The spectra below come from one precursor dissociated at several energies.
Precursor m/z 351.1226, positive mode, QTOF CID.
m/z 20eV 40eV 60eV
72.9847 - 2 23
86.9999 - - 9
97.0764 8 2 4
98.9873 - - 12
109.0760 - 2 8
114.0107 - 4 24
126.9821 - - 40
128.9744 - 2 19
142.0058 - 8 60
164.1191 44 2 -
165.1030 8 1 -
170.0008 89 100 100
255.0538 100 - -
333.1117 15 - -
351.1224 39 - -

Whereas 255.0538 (C11H12ClN2O3+) is the most intense fragment under gentle conditions, 170.0008 (C7H5ClNO2+) prevails under harsh ones.
{"adduct": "[M+H]+", "formula": "C16H19ClN4O3", "smiles": "COc1ncc(C(=O)NC2CCOC2c2cnn(C)c2C)cc1Cl"}
